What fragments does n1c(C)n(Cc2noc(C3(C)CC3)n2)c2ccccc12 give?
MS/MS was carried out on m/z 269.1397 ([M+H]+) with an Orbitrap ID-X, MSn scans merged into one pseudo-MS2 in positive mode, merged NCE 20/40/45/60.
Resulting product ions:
131.0604,100[C8H7N2+] 132.0682,69[C8H8N2+] 172.0870,58 188.0820,55 145.0760,30[C9H9N2+] 77.0385,26[C6H5+]
104.0494,24 95.0491,22 269.1399,16[C15H17N4O+] 51.0229,14 65.0385,14 133.0760,10[C8H9N2+]
92.0494,10 105.0447,4[C6H5N2+] 187.0980,4[C10H11N4+] 170.0714,3 171.0792,3 157.0761,3
